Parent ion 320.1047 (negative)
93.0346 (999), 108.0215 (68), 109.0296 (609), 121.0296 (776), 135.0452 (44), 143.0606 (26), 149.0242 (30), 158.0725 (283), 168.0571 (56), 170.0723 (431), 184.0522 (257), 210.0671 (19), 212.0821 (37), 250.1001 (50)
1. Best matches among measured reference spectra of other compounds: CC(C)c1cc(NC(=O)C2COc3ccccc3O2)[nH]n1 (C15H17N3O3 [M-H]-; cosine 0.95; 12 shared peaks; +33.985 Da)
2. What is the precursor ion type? [M-H]-
3. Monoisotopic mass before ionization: 321.1113
4. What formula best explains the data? C18H15N3O3
5. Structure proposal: O=C(Nc1cc(-c2ccccc2)n[nH]1)C1COc2ccccc2O1
6. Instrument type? Bruker timsTOF Pro 2
7. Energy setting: 40 eV
8. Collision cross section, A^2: 181.1
